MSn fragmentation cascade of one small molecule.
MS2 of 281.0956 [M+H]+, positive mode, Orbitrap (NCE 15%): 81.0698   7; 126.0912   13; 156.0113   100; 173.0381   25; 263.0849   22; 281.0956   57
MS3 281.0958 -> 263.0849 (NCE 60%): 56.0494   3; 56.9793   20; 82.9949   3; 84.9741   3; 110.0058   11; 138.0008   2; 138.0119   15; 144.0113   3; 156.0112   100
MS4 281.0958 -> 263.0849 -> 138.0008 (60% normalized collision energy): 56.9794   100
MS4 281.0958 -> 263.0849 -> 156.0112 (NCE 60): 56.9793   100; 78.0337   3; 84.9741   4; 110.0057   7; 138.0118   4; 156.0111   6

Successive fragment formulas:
C13H17N2O3S+ -(H2O)-> C13H15N2O2S+ -(C7H11NO)-> C6H4NOS+
C13H17N2O3S+ -(H2O)-> C13H15N2O2S+ -(C7H9N)-> C6H6NO2S+
Composition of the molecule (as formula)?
C13H16N2O3S
Suggested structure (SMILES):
C1=CCC(C(=O)NCCc2nc(C(=O)O)cs2)CC1
